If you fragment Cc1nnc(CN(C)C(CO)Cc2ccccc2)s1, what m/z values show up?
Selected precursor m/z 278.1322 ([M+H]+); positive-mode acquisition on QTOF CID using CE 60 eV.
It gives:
65.0389 = 0.04; 77.0388 = 0.03 = C6H5+; 79.0543 = 0.02 = C6H7+; 91.0543 = 1.00 = C7H7+; 105.0700 = 0.06 = C8H9+; 115.0544 = 0.03 = C9H7+; 117.0702 = 0.07 = C9H9+
